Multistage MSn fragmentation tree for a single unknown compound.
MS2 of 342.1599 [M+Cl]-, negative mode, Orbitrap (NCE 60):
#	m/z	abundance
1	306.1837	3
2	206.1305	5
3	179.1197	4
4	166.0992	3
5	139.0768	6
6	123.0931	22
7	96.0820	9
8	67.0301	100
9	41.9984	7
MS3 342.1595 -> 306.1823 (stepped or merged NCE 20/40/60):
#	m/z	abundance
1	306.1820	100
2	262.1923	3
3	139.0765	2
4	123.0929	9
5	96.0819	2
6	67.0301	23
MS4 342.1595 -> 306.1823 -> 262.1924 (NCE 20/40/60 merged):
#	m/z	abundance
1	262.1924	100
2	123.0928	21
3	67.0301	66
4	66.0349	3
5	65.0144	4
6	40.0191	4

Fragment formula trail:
C16H25ClN3O3- -(ClH)-> C16H24N3O3- -(CO2)-> C15H24N3O-
1. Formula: C16H25N3O3
2. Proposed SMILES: CC(C)(C)n1cc(C(=O)NC2(C(=O)O)CCCCCC2)cn1
